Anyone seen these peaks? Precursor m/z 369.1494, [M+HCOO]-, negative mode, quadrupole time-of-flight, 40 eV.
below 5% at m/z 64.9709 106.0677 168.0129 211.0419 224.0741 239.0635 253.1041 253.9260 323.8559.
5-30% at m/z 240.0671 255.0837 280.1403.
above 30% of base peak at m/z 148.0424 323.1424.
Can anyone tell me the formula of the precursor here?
C17H25N2O5S-
Q: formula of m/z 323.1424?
C16H23N2O3S-
Molecular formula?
C16H24N2O3S
Sum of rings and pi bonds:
6
Canonical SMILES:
c1c(CNC(=O)CCC)cccc1S(=O)(=O)N1CCCCC1
